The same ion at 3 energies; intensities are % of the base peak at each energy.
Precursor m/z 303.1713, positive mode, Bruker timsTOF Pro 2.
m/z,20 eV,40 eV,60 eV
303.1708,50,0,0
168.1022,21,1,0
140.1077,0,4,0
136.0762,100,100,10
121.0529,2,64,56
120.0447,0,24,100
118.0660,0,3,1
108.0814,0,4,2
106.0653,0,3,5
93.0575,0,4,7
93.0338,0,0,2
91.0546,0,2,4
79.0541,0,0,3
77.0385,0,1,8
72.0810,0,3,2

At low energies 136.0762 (C8H10NO+) dominates the spectrum; 120.0447 (C7H6NO+) does so at high energies.
{"adduct": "[M+H]+", "formula": "C17H22N2O3", "smiles": "C1CC(C(=O)N(C)C2CC2)CN(c2ccccc2OC)C1=O"}
